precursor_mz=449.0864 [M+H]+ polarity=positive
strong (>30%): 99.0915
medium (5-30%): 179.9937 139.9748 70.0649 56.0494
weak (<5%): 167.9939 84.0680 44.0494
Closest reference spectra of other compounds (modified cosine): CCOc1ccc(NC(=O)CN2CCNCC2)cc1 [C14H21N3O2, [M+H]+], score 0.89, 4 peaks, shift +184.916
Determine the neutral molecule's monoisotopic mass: 448.0794
Provide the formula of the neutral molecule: C20H21ClN4O2S2
Functional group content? methoxy, tertiary amine, urea, benzene ring, piperazine, thiophene, thiazole
Predicted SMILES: C1CN(C(=O)Nc2cc(Cl)ccc2OC)CCN1Cc1nc(-c2cccs2)cs1
Instrument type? Orbitrap ID-X
CE: 60% (normalized)
